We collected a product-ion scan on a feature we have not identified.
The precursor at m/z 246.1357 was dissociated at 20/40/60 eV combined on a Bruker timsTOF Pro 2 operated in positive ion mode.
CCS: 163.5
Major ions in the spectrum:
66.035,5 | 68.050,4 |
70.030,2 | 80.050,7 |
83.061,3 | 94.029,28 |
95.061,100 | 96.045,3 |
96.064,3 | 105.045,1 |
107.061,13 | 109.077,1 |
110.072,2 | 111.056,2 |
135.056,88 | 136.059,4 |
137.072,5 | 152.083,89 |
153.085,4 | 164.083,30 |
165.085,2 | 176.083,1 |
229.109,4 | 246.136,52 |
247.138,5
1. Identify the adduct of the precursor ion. [M+H]+
2. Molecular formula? C12H15N5O
3. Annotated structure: Cc1ncc(C(=O)NCc2c[nH]nc2C)c(C)n1
4. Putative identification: 2,4-dimethyl-N-[(3-methyl-1H-pyrazol-4-yl)methyl]pyrimidine-5-carboxamide
